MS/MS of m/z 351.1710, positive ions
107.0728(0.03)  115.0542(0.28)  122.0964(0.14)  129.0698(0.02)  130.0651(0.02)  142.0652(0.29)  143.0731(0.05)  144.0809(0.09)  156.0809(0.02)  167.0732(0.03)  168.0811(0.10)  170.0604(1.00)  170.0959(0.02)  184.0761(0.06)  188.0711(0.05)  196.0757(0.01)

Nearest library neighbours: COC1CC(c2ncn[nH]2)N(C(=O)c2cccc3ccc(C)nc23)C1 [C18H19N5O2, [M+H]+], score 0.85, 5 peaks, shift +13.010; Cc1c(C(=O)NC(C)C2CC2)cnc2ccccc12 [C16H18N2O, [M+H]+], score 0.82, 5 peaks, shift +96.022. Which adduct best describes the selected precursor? [M+H-H2O]+. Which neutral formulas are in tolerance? C13H26ClFN6O3 (+1.1 ppm), C14H21F5N6 (-1.4 ppm), C21H24N2O4 (+1.8 ppm), C24H23F3 (-2.4 ppm); 32 CHNOPSFCl formulas within 5 ppm. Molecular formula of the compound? C21H24N2O4. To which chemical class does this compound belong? Indolizidines. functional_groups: ester, lactam, methoxy, tertiary amine, benzene ring, piperidine, pyrrolidine. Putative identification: Uncarine A. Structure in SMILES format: COC(=O)C1=COC(C)C2CN3CCC4(C(=O)Nc5ccccc54)C3CC12. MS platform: Orbitrap ID-X. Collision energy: NCE 60%.
